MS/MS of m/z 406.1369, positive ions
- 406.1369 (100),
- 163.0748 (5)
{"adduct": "[M+H]+", "neutral_mass": "405.1300", "formula": "C20H18F3N3O3", "groups": "amide, benzene ring, imidazole, trifluoromethyl", "smiles": "O=C(Cn1c(C(F)(F)F)nc2ccccc21)NCc1ccc2c(c1)OCCCO2", "name": "N-[(3,4-DIHYDRO-2H-1,5-BENZODIOXEPIN-7-YL)METHYL]-2-[2-(TRIFLUOROMETHYL)-1H-1,3-BENZODIAZOL-1-YL]ACETAMIDE", "instrument": "Orbitrap ID-X", "collision_energy": "15% (normalized)"}
